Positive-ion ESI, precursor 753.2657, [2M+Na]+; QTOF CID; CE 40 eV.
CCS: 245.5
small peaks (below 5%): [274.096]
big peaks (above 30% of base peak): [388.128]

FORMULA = C20H19N3O4
GROUPS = carboxylic acid; amide; benzene ring
SMILES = Cc1ccc(-c2nc3ccccc3nc2O)c(NC(=O)CCCC(=O)O)c1
NAME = 4-{[2-(3-hydroxyquinoxalin-2-yl)-5-methylphenyl]carbamoyl}butanoic acid
